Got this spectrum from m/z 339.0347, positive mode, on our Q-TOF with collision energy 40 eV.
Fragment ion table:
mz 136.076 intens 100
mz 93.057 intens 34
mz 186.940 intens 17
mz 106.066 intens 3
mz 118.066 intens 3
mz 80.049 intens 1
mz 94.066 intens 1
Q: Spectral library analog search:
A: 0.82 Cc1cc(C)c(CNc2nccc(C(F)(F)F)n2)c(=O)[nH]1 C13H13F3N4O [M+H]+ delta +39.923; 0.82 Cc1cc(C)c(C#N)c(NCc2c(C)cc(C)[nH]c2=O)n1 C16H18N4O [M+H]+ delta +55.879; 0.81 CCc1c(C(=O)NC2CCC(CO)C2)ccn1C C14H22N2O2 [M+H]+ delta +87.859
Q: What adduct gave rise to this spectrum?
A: [M+H]+
Q: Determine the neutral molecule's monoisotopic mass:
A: 338.0266
Q: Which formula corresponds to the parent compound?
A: C14H15BrN2O3
Q: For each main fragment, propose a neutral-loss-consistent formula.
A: 186.940 C6H4BrO2+, 136.076 C8H10NO+, 106.066 C7H8N+, 93.057 C6H7N+
Q: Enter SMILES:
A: Cc1cc(Br)oc1C(=O)NC(CO)Cc1ccncc1
